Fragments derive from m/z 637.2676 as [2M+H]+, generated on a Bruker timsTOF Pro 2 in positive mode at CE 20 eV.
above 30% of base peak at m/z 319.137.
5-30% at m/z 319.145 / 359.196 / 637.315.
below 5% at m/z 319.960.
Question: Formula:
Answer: C13H17F3N4O2
